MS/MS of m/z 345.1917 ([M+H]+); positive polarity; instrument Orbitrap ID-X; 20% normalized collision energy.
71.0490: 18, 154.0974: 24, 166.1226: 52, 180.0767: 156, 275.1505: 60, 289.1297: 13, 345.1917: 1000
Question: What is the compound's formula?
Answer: C18H24N4O3
Question: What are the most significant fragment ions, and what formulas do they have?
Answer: 275.1505 C14H19N4O2+, 180.0767 C8H10N3O2+, 166.1226 C10H16NO+
Question: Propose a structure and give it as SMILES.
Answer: CCCCOc1ccc(NC(=O)Nc2cnn(C3CCOC3)c2)cc1
